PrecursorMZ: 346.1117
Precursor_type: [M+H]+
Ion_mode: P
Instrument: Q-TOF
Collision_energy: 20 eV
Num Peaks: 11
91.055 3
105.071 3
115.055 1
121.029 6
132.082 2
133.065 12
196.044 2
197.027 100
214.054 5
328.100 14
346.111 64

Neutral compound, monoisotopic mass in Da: 345.1035. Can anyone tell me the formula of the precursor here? C18H20NO4S+. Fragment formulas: 328.100 C18H18NO3S+; 214.054 C9H12NO3S+; 197.027 C9H9O3S+; 133.065 C9H9O+; 91.055 C7H7+. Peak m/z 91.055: C7H7+. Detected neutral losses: H2O (water) to 328.100. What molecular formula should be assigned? C18H19NO4S. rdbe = 10. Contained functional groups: amide, benzene ring. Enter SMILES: CCS(=O)(=O)c1ccc(C(=O)NC2(c3ccccc3)COC2)cc1.
